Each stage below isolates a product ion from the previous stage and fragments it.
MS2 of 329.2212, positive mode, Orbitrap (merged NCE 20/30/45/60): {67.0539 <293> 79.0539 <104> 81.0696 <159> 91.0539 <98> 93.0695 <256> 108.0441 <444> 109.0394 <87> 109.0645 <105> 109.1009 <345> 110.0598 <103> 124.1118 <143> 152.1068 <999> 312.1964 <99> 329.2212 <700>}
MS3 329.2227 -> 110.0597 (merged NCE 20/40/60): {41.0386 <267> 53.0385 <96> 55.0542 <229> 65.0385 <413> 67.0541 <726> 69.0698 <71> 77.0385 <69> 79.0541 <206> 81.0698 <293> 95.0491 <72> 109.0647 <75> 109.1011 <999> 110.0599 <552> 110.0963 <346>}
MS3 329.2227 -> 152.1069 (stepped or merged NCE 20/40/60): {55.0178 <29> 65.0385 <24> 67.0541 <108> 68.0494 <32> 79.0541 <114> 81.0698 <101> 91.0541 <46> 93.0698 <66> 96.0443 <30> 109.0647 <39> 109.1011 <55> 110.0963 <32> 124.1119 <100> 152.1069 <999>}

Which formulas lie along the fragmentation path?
C20H29N2O2+ -(C14H21NO)-> C6H8NO+
C20H29N2O2+ -(C11H15NO)-> C9H14NO+
Determine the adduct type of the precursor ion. [M+H]+
Deduce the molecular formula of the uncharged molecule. C20H28N2O2
Q: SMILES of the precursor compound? O=C(CC1CC2CCC(C1)N2)Nc1ccc(OC2CCCC2)cc1
